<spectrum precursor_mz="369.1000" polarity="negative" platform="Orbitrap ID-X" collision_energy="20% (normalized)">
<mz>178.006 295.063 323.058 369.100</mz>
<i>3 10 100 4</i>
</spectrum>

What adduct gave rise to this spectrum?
[M-H]-
Give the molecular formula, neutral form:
C20H19ClN2O3
What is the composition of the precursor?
C20H18ClN2O3-
Major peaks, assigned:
323.058 C18H12ClN2O2-, 295.063 C17H12ClN2O-
Neutral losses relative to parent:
C2H6O (ethanol) to 323.058
Structure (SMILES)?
CCOC(=O)c1c(NCc2ccc(C)cc2)c2ccc(Cl)cc2[nH]c1=O
Proper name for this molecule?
ETHYL 7-CHLORO-4-{[(4-METHYLPHENYL)METHYL]AMINO}-2-OXO-1,2-DIHYDROQUINOLINE-3-CARBOXYLATE
